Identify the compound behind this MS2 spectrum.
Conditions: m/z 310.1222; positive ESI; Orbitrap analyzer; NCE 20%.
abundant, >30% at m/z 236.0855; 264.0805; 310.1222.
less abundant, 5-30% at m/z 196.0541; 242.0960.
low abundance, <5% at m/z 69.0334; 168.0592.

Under [M+H]+, neutral M equals 310.1222 - 1.0073 = 309.1149 Da.
19 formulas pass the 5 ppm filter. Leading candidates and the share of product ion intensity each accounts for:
C14H19N3O3S +0.7 ppm, 100%
C13H21ClFNO4 +2.0 ppm, 100%
C12H21FNO5P +2.5 ppm, 100%
C11H17F2N3O5 +4.2 ppm, 100%
On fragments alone C14H19N3O3S and C11H17F2N3O5 are a draw. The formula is C14H19N3O3S (+0.7 ppm, RDBE 7).
Product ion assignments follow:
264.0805 C12H14N3O2S+, loss of ethanol (C2H6O)
242.0960 C10H16N3O2S+, loss of C4H4O
236.0855 C11H14N3OS+, loss of C3H6O2
196.0541 C8H10N3OS+, loss of C6H10O2
Substructure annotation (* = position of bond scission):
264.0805 *C(=O)C(CC)Sc1ccc(NC(=O)C2CC2)nn1
242.0960 *Nc1ccc(SC(CC)C(=O)OCC)nn1
236.0855 *C(CC)Sc1ccc(NC(=O)C2CC2)nn1
196.0541 *Sc1ccc(NC(=O)C2CC2)nn1
The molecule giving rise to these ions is C1CC1C(=O)Nc1ccc(SC(CC)C(=O)OCC)nn1 (C14H19N3O3S).
